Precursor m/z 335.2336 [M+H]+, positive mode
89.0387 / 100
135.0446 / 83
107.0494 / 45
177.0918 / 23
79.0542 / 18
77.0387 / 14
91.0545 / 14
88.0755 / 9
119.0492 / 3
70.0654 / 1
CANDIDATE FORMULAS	C16H31FN2O4 (-1.4 ppm), C19H30N2O3 (+2.0 ppm), C17H35O4P (-2.9 ppm); 16 CHNOPSFCl formulas within 10 ppm
FORMULA	C19H30N2O3
FRAGMENTS	177.0918 C11H13O2+; 135.0446 C8H7O2+; 107.0494 C7H7O+; 91.0545 C7H7+; 89.0387 C7H5+; 88.0755 C4H10NO+; 79.0542 C6H7+; 77.0387 C6H5+
SMILES	CC(C)OCc1ccc(C(=O)NCC(C)(C)N2CCOCC2)cc1
INSTRUMENT	Bruker timsTOF Pro 2
COLLISION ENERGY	60 eV
CCS	191.3
